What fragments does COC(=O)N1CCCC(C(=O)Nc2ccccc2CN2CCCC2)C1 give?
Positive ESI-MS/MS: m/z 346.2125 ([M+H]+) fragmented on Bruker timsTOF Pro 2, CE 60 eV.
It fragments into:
strong (>30%): 132.0449 106.0657
medium (5-30%): 118.0657 142.0868 91.0551 130.0656 144.0812 70.0660 77.0392 104.0503 158.0608 146.0605 172.1127
weak (<5%): 146.0968 157.0887 94.0661
